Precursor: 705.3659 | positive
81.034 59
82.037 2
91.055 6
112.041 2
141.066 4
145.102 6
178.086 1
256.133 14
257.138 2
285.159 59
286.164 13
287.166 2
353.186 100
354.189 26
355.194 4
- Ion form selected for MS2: [2M+H]+
- Computed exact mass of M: 352.1787
- Molecular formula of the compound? C21H24N2O3
- What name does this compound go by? 1-[(furan-2-yl)methyl]-5-oxo-N-[(1-phenylcyclobutyl)methyl]pyrrolidine-3-carboxamide
- Structure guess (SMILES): C(NC(=O)C1CC(=O)N(Cc2ccco2)C1)C1(c2ccccc2)CCC1
- Which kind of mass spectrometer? Bruker timsTOF Pro 2
- CE: 20/40/60 eV combined
- Collision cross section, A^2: 267.9
